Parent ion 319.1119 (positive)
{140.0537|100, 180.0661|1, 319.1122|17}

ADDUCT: [M+H]+
CANDIDATE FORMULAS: C16H18N2O3S (+2.5 ppm), C14H20FO5P (+4.4 ppm), C10H19N6O2PS (+5.8 ppm); 65 CHNOPSFCl formulas within 10 ppm
FORMULA: C16H18N2O3S
FRAGMENTS: 140.0537 C7H10NS+
SMILES: C(C)(NC(=O)Cc1ccc(C(=O)O)cc1)c1csc(CC)n1
INSTRUMENT: Bruker timsTOF Pro 2
COLLISION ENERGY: 20 eV
CCS: 177.0
